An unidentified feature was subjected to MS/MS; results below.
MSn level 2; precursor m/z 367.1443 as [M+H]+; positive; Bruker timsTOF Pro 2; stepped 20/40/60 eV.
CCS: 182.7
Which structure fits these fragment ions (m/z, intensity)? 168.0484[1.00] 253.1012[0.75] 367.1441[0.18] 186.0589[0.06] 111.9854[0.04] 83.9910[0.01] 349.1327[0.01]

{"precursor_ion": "C16H23N4O4S+", "fragments": "253.1012 C12H17N2O2S+; 168.0484 C8H10NOS+; 111.9854 C4H2NOS+", "formula": "C16H22N4O4S", "groups": "amide, methoxy, morpholine, thiazole", "smiles": "COCc1nc(C2COCCN2C(=O)c2csc(C(C)(C)C)n2)no1"}
